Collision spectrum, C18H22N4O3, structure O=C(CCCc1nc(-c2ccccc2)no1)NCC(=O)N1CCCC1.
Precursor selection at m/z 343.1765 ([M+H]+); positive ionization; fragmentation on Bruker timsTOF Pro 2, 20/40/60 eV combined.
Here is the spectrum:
72.0811  77 [C4H10N+]
77.0387  10 [C6H5+]
84.0810  7 [C5H10N+]
112.0765  5 [C6H10NO+]
119.0611  56 [C7H7N2+]
129.1030  37 [C6H13N2O+]
132.0691  8 [C8H8N2+]
133.0764  8 [C8H9N2+]
145.0405  10 [C8H5N2O+]
161.0717  11 [C9H9N2O+]
173.0717  31 [C10H9N2O+]
187.0875  26 [C11H11N2O+]
215.0820  100 [C12H11N2O2+]
272.1027  20 [C14H14N3O3+]
325.1648  5 [C18H21N4O2+]
343.1755  20 [C18H23N4O3+]
Collision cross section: 177.2
